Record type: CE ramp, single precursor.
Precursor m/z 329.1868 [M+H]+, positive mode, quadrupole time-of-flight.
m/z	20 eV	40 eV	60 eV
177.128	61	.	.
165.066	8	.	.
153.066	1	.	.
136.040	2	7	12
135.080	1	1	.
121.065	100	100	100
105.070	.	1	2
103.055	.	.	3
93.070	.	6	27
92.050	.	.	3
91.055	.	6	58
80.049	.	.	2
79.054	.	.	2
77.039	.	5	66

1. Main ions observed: 177.128 C12H17O+, 136.040 C7H6NO2+, 121.065 C8H9O+, 93.070 C7H9+, 91.055 C7H7+, 77.039 C6H5+
2. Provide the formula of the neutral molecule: C19H24N2O3
3. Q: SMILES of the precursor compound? CCC(C)Oc1cc(C)ccc1CNC(=O)c1c[nH]c(C)cc1=O
